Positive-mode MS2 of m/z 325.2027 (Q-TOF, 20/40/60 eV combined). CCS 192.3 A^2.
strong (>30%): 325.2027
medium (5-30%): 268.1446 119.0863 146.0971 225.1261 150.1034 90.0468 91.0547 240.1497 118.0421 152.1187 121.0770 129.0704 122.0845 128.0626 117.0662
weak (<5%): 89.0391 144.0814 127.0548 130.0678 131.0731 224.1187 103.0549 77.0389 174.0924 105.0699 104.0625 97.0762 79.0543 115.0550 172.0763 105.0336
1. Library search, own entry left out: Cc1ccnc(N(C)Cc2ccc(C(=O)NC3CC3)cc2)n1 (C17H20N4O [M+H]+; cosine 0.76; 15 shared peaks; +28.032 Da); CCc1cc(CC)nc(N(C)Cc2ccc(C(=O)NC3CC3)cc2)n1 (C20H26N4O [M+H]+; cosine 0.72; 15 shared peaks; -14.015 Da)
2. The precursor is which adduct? [M+H]+
3. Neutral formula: C19H24N4O
4. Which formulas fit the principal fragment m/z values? 268.1446 C16H18N3O+, 240.1497 C15H18N3+, 152.1187 C8H14N3+, 150.1034 C8H12N3+, 146.0971 C10H12N+, 118.0421 C6H4N3+, 91.0547 C7H7+, 90.0468 C7H6+
5. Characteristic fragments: 91.0547 = benzyl/tropylium
6. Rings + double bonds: 10
7. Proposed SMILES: CCc1nc(C)cc(N(C)Cc2ccc(C(=O)NC3CC3)cc2)n1
